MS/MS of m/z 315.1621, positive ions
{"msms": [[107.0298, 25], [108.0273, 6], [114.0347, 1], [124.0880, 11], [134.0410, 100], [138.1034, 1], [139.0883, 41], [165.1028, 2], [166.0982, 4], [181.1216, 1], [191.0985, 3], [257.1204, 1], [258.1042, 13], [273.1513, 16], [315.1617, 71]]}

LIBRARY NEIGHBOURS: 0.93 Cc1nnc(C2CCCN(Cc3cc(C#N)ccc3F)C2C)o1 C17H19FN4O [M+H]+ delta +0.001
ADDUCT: [M+H]+
FORMULA: C17H19FN4O
FRAGMENTS: 139.0883 C7H11N2O+; 134.0410 C8H5FN+; 107.0298 C7H4F+
SMILES: Cc1nnc(C2CCCN(Cc3ccc(F)c(C#N)c3)C2C)o1
INSTRUMENT: Bruker timsTOF Pro 2
COLLISION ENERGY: stepped 20/40/60 eV
CCS: 180.7
